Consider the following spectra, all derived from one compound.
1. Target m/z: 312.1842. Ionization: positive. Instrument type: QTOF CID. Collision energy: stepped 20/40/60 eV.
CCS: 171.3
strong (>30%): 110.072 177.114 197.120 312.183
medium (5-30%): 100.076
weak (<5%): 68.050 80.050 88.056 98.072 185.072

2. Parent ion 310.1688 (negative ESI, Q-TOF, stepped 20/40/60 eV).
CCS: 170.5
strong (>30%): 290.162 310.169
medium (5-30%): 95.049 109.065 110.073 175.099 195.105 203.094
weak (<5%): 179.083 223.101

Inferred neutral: 311.1769 from 312.1842 as [M+H]+; 311.1761 from 310.1688 as [M-H]-
Question: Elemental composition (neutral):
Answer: C14H22FN5O2
Question: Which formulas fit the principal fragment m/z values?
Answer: from the [M+H]+ precursor, 197.120 C9H14FN4+, 177.114 C9H13N4+, 110.072 C5H8N3+, 100.076 C5H10NO+, 88.056 C4H7FN+
Question: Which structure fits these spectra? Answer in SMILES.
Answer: CCc1nc(CN2CC(F)CC2C(=O)N2CCOCC2)n[nH]1
